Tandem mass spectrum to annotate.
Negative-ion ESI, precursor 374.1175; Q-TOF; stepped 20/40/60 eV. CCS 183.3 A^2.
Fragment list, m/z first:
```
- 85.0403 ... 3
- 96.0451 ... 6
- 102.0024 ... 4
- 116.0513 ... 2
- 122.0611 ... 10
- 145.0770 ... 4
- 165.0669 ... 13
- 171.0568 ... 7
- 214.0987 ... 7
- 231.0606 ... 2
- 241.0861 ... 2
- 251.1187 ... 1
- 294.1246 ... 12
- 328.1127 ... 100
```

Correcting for [M+HCOO]-, the parent compound comes out at 374.1175 - 44.9982 = 329.1193 Da.
My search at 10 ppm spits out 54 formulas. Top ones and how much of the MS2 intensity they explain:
C12H20ClN7S +1.1 ppm, 100%
C17H19N3O2S -1.5 ppm, 100%
C15H13F2N7 -2.3 ppm, 100%
C13H15N9S +6.6 ppm, 100%
Fragment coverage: C17H19N3O2S equals C15H13F2N7. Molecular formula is C17H19N3O2S (-1.5 ppm, RDBE 10).
My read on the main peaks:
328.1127 C17H18N3O2S-, loss of formic acid from the adduct (CH2O2)
294.1246 C17H16N3O2-, loss of CH4O2S
214.0987 C12H12N3O-, loss of C6H8O3S
171.0568 C10H7N2O-, loss of C8H13NO3S
165.0669 C8H9N2O2-, loss of C10H11NO2S
145.0770 C9H9N2-, loss of C9H11NO4S
122.0611 C7H8NO-, loss of C11H12N2O3S
102.0024 C3H4NOS-, loss of C15H16N2O3
96.0451 C5H6NO-, loss of C13H14N2O3S
Taken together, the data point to C1SC2(C)CCC(=O)N2C1C(=O)NCc1cc2ccccc2[nH]1 (C17H19N3O2S).
